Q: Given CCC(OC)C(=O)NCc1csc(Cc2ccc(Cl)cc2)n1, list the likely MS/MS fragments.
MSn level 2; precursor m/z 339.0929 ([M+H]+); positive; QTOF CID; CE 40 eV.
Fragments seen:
strong (>30%): 125.016 [C5H5N2S+] 222.015 [C11H9ClNS+]
medium (5-30%): 73.065 [C4H9O+] 70.995
weak (<5%): 187.047
